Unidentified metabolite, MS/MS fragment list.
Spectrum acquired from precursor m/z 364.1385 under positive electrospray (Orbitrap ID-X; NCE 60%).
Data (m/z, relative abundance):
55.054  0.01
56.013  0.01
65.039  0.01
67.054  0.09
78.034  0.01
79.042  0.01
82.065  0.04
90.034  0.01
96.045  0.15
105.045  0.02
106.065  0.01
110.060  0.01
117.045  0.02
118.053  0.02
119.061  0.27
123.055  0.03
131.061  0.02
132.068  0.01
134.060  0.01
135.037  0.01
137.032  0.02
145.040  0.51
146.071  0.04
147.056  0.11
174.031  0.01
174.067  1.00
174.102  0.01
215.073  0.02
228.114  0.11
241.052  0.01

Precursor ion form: [M+H]+
neutral_monoisotopic_mass: 363.1307
Q: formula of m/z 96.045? C5H6NO+
For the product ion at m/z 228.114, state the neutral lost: C4H3F3N2
Which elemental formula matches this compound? C17H16F3N5O
Rings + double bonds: 11
Best-matching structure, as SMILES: O=C(c1cnc2ccccn12)N1CCC(n2ccc(C(F)(F)F)n2)CC1
